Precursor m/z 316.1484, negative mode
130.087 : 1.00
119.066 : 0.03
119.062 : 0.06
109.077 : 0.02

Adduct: [M-H]-
Formula: C14H21F2N3O3
Groups: carboxylic acid, amide, pyrazole
Smiles: CCCC(C)(NC(=O)Cc1c(C)nn(C(F)F)c1C)C(=O)O
Instrument: Bruker timsTOF Pro 2
Collision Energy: 60 eV
Ccs: 173.8
